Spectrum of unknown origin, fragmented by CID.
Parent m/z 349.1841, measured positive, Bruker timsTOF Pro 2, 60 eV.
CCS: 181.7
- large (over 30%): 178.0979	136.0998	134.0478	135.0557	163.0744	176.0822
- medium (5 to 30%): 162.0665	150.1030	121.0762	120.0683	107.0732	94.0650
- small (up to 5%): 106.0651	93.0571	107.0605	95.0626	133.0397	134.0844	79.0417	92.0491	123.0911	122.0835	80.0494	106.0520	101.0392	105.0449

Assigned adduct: [M+H]+. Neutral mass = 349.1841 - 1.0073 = 348.1768 Da.
Considering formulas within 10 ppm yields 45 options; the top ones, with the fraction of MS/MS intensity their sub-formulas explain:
C13H20N10O2 -0.7 ppm, 95%
C18H22F2N4O +1.9 ppm, 96%
C11H25N8O3P -5.5 ppm, 84%
C17H24N4O4 -8.4 ppm, 95%
Equal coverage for C18H22F2N4O and C13H20N10O2 in the MS/MS; the formula we report is C18H22F2N4O (+1.9 ppm, RDBE 9).
Observed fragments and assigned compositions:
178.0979 C9H12N3O+, loss of C9H11F2N
176.0822 C9H10N3O+, loss of C9H13F2N
163.0744 C8H9N3O+, loss of C10H14F2N
162.0665 C8H8N3O+, loss of C10H15F2N
150.1030 C8H12N3+, loss of C10H11F2NO
136.0998 C8H12N2+, loss of C10H11F2N2O
135.0557 C7H7N2O+, loss of C11H16F2N2
134.0478 C7H6N2O+, loss of C11H17F2N2
121.0762 C7H9N2+, loss of C11H14F2N2O
These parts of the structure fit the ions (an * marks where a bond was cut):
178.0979 *C(=O)NCc1ccnc(N(C)C)c1
176.0822 *C(=O)NCc1ccnc(N(C)C)c1
150.1030 *NCc1ccnc(N(C)C)c1
136.0998 *Cc1ccnc(N(C)C)c1
These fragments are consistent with 1-[1-(2,5-difluorophenyl)ethyl]-3-{[2-(dimethylamino)pyridin-4-yl]methyl}-1-methylurea, C18H22F2N4O (CC(c1cc(F)ccc1F)N(C)C(=O)NCc1ccnc(N(C)C)c1).
